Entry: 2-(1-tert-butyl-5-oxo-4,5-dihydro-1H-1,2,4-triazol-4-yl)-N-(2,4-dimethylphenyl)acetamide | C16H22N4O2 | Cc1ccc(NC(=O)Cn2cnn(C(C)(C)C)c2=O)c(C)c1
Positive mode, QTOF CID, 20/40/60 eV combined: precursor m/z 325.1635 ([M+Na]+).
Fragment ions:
103.028 / 0.04
111.104 / 0.06
156.052 / 0.07
184.051 / 0.14
215.094 / 0.21 [C11H11N4O+]
269.102 / 1.00 [C12H14N4NaO2+]
294.131 / 0.04
325.163 / 0.73 [C16H22N4NaO2+]
Collision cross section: 186.4
